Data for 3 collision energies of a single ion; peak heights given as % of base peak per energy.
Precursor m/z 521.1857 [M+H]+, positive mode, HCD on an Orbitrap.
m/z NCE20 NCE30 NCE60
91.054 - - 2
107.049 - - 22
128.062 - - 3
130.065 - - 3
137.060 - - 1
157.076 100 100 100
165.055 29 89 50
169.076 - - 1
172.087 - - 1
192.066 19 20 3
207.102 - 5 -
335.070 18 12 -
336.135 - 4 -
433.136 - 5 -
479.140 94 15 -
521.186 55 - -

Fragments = 479.140 C24H23N4O5S+, 335.070 C15H15N2O5S+, 165.055 C9H9O3+, 157.076 C10H9N2+, 107.049 C7H7O+
Formula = C27H28N4O5S
Class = Azoles / Pyrazoles
Smiles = CC(C)OC(=O)COc1cccc(CN(Cc2ccc(-n3cccn3)cc2)S(=O)(=O)c2cccnc2)c1
Name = Taprenepag isopropyl
